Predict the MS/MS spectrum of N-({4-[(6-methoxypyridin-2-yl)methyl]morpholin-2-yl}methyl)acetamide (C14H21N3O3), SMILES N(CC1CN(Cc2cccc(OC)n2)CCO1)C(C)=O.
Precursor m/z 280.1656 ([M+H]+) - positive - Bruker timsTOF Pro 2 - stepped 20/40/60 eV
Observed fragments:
**large (30-100%)** 122.060 280.166
**medium (5-30%)** 77.039 79.042 165.103 221.128
CCS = 160.6
